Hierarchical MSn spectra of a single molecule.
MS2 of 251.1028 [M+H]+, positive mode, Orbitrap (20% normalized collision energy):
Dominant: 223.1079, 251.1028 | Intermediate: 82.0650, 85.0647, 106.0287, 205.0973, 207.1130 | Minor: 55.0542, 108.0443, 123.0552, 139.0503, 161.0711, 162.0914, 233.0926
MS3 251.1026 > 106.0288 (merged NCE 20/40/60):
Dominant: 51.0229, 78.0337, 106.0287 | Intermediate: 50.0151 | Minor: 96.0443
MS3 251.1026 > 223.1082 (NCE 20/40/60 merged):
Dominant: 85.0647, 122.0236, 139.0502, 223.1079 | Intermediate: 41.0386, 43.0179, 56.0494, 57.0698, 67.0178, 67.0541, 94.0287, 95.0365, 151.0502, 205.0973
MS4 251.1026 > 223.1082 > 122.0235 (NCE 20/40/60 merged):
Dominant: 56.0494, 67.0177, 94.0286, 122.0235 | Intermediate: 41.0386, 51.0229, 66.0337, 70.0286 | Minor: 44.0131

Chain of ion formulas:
C12H15N2O4+ -(C6H11NO3)-> C6H4NO+
C12H15N2O4+ -(CO)-> C11H15N2O3+ -(C5H11NO)-> C6H4NO2+
{"formula": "C12H14N2O4", "smiles": "O=C(NCC1CCCO1)c1ccnc(C(=O)O)c1"}
